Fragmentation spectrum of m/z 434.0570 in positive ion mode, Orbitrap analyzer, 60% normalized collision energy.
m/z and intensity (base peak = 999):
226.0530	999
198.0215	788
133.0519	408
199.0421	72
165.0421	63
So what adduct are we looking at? [M+H]+
Candidate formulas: C19H16ClN3O5S (-0.5 ppm), C21H12F4NO3P (+1.5 ppm), C11H13F5N7O2PS (-2.8 ppm); 155 CHNOPSFCl formulas within 5 ppm
Identify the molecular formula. C19H16ClN3O5S
Annotated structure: CCS(=O)(=O)c1ccc2c(c1)N(Cc1nc(-c3ccccc3Cl)no1)C(=O)CO2
Can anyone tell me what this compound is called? 4-{[3-(2-CHLOROPHENYL)-1,2,4-OXADIAZOL-5-YL]METHYL}-6-(ETHANESULFONYL)-3,4-DIHYDRO-2H-1,4-BENZOXAZIN-3-ONE
